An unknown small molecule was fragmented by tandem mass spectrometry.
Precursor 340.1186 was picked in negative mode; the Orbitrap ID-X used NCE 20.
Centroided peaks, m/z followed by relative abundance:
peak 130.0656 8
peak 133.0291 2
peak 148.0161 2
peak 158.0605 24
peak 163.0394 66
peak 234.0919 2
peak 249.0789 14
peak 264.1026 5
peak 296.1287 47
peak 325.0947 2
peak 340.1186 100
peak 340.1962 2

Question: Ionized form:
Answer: [M-H]-
Question: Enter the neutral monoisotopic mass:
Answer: 341.1263
Question: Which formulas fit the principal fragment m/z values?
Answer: 296.1287 C18H18NO3-; 264.1026 C17H14NO2-; 163.0394 C9H7O3-; 158.0605 C10H8NO-; 130.0656 C9H8N-
Question: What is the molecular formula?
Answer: C19H19NO5
Question: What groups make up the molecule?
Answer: carboxylic acid, amide, methoxy, benzene ring
Question: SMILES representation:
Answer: COc1ccc(OC)c(C(=O)N2CCc3c(cccc3C(=O)O)C2)c1
